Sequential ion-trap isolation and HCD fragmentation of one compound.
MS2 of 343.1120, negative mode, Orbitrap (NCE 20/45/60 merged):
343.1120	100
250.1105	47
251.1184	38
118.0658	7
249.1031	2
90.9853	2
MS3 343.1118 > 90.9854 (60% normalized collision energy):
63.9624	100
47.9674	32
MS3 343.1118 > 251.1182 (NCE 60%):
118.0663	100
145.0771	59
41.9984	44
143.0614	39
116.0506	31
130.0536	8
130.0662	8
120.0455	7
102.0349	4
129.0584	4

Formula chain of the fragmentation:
C18H19N2O3S- -(C16H16N2O)-> C2H3O2S-
C18H19N2O3S- -(C2H4O2S)-> C16H15N2O-
{"adduct": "[M-H]-", "formula": "C18H20N2O3S", "smiles": "CCS(=O)(=O)Nc1ccc2c(c1)CN(C(=O)c1ccccc1)CC2"}
